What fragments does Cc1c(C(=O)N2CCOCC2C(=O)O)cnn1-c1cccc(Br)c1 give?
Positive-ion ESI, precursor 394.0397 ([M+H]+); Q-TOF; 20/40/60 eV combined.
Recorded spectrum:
over 30%: 262.982 [C11H8BrN2O+]; 394.040 [C16H17BrN3O4+] | 5 to 30%: 154.950 [C6H4Br+]; 155.061 [C10H7N2+]; 156.069 [C10H8N2+]; 184.064 [C11H8N2O+]; 195.976; 280.993
